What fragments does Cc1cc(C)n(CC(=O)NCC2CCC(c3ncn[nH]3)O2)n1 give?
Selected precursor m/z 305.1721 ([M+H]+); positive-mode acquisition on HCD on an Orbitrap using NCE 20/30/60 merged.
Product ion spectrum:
68.0492 8 C4H6N+
70.0396 4 C2H4N3+
79.0539 7
80.0491 4 C5H6N+
82.0648 8 C5H8N+
98.0346 13 C3H4N3O+
108.0553 9 C5H6N3+
109.0758 100 C6H9N2+
134.0711 18 C7H8N3+
137.0709 45 C7H9N2O+
151.0978 6 C7H11N4+
152.0817 22 C7H10N3O+
154.0975 7 C7H12N3O+
169.1084 85 C7H13N4O+
287.1620 5 C14H19N6O+
305.1724 87 C14H21N6O2+
